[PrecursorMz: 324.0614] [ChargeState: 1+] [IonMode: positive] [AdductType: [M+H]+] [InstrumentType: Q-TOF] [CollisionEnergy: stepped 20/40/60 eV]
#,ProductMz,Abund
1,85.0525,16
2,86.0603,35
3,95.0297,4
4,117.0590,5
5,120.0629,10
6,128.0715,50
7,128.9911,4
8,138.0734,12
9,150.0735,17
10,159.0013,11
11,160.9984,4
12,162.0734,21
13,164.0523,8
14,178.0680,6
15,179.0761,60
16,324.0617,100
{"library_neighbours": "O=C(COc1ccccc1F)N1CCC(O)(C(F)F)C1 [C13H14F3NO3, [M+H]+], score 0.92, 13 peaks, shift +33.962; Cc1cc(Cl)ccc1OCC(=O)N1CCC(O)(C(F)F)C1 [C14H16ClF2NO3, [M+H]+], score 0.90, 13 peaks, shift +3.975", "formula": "C13H13ClF3NO3", "fragments": "179.0761 C7H11F2NO2+, 162.0734 C7H10F2NO+, 159.0013 C7H5ClFO+, 150.0735 C6H10F2NO+, 138.0734 C5H10F2NO+, 128.0715 C6H10NO2+, 86.0603 C4H8NO+, 85.0525 C4H7NO+", "smiles": "O=C(COc1ccc(F)cc1Cl)N1CCC(O)(C(F)F)C1"}
